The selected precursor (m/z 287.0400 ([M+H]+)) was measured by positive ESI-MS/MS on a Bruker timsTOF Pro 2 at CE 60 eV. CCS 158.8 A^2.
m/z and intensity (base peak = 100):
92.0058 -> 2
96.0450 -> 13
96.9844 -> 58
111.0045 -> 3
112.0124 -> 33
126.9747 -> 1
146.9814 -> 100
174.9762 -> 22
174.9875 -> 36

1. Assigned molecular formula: C12H9ClF2N2O2
2. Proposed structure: Cc1cnc(CNC(=O)c2cc(F)c(F)cc2Cl)o1
3. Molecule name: 2-chloro-4,5-difluoro-N-[(5-methyl-1,3-oxazol-2-yl)methyl]benzamide
